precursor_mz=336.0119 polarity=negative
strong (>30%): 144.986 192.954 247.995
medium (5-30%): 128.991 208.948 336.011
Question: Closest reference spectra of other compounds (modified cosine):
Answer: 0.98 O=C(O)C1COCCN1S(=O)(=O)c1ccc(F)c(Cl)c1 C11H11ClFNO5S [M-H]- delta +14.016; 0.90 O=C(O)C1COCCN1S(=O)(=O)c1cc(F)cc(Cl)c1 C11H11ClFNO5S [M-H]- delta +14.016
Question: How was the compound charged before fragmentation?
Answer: [M-H]-
Question: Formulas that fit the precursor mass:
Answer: C12H13ClFNO5S (+1.4 ppm), C11H12ClNO9 (-2.6 ppm), C7H17Cl2N5O2S2 (-2.7 ppm), C12H8ClN5O5 (-6.6 ppm); 99 CHNOPSFCl formulas within 10 ppm
Question: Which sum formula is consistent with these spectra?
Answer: C12H13ClFNO5S
Question: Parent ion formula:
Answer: C12H12ClFNO5S-
Question: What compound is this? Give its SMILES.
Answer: CC1OCCN(S(=O)(=O)c2ccc(F)c(Cl)c2)C1C(=O)O
Question: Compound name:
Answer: (2R,3S)-4-(3-chloro-4-fluorobenzenesulfonyl)-2-methylmorpholine-3-carboxylic acid
Question: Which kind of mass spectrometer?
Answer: Bruker timsTOF Pro 2
Question: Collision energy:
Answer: 20 eV
Question: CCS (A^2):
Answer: 167.1
